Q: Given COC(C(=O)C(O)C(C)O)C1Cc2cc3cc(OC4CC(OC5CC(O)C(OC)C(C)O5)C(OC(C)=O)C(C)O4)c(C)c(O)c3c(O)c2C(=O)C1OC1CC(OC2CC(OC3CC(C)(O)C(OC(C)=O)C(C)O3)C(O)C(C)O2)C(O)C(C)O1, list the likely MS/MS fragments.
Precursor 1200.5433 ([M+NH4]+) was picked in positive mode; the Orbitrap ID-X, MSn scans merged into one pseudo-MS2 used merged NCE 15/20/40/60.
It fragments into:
43.0179  13
79.0543  10
81.0700  9
83.0490  23
85.0284  12
95.0490  17
97.0645  9
109.0648  49
113.0598  10
127.0752  25
169.0859  21
187.0965  38
211.0758  11
239.0707  37
242.0578  9
255.0659  14
257.0812  28
281.0817  9
359.1129  100
421.1504  44
